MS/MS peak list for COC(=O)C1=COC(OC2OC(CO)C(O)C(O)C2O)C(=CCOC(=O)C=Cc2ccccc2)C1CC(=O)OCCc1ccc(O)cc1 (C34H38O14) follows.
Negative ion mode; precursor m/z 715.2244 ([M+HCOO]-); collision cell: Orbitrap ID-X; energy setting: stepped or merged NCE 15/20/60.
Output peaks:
111.0085	171
119.0499	165
147.0449	875
291.0858	999
315.1221	450
359.1113	294
405.1321	172
507.1646	175
